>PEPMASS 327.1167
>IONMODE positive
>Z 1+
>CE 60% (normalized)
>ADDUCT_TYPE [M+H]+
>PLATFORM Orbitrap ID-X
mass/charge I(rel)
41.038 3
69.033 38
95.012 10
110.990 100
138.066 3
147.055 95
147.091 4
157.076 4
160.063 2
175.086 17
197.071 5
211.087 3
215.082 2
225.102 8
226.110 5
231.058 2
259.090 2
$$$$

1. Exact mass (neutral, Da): 326.1089
2. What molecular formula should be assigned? C18H18N2O2S
3. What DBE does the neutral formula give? 11
4. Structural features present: amide, benzene ring, thiophene
5. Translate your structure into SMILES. O=C(Nc1ccc2c(c1)N(C(=O)c1cccs1)CCC2)C1CC1
